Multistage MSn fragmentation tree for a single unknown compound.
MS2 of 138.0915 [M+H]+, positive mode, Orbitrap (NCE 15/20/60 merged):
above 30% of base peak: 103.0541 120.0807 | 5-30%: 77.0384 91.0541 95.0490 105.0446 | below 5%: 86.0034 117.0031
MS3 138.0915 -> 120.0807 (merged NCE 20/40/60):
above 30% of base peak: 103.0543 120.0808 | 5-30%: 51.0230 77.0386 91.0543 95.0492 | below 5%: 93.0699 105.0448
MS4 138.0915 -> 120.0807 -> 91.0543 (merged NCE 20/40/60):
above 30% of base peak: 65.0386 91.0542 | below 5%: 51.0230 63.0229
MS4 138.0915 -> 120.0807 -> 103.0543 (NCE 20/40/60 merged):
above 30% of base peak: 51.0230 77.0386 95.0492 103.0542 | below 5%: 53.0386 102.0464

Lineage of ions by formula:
C8H12NO+ -(H2O)-> C8H10N+ -(CH3N)-> C7H7+
C8H12NO+ -(H2O)-> C8H10N+ -(H3N)-> C8H7+
Formula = C8H11NO
Class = Amines
Name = 2-Amino-1-phenylethanol
Smiles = NCC(O)c1ccccc1
